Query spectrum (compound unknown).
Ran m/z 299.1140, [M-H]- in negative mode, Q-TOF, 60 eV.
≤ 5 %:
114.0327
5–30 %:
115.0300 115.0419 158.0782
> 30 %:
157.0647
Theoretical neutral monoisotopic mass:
300.1222
What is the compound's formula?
C15H16N4O3
Functional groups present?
carboxylic acid, amide, benzene ring
Structure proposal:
C1C(NC(=O)c2ccc(-c3nnc(C)[nH]3)cc2)CC1C(=O)O
Assigned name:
(1s,3s)-3-[4-(5-methyl-4H-1,2,4-triazol-3-yl)benzamido]cyclobutane-1-carboxylic acid
